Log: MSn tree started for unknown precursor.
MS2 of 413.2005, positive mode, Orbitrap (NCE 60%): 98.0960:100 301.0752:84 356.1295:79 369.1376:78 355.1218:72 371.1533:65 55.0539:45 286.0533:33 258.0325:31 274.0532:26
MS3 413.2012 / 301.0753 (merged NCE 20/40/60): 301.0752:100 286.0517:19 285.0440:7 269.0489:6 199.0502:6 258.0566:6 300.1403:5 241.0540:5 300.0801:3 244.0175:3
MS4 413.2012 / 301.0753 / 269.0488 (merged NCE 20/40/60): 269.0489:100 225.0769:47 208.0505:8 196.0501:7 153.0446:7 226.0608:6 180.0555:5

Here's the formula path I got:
C22H29N4O2S+, minus C8H16 gives C14H13N4O2S+, minus CH4O gives C13H9N4OS+
- Which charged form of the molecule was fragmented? [M+H]+
- Which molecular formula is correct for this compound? C22H28N4O2S
- Translate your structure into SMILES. CCCOc1ccc(-c2nc(SC)nc(N3CCC(C)CC3)c2C#N)cc1OC
